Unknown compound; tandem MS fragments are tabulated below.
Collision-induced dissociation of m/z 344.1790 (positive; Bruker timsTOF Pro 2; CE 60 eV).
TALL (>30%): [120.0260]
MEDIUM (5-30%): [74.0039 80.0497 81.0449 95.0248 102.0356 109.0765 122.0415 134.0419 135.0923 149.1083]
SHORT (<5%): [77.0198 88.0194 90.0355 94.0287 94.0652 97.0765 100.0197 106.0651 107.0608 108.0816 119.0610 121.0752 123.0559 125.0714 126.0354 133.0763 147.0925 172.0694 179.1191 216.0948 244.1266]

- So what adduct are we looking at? [M+H]+
- Formula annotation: C16H23F2N3O3
- Substance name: rac-4-[(2R,3R)-2-(1-ethyl-1H-pyrazol-4-yl)oxane-3-carbonyl]-6,6-difluoro-1,4-oxazepane
- Which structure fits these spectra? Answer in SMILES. CCn1cc(C2OCCCC2C(=O)N2CCOCC(F)(F)C2)cn1
